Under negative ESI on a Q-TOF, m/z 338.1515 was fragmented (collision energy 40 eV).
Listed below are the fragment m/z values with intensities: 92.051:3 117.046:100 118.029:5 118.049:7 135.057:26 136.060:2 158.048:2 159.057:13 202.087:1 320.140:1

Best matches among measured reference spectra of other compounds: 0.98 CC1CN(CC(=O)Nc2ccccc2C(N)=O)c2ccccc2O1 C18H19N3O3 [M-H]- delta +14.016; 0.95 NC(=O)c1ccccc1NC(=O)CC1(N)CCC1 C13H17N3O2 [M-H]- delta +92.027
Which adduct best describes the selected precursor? [M-H]-
Formula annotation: C19H21N3O3
Top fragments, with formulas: 159.057 C9H7N2O-; 135.057 C7H7N2O-; 118.029 C7H4NO-; 117.046 C7H5N2-
Name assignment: 2-[2-(2-ethyl-3,4-dihydro-2H-1,4-benzoxazin-4-yl)acetamido]benzamide
Structural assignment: CCC1CN(CC(=O)Nc2ccccc2C(N)=O)c2ccccc2O1
